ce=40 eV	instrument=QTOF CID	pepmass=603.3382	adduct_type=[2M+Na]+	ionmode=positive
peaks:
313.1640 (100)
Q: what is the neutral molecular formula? C15H22N4O2. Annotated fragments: 313.1640 C15H22N4NaO2+.
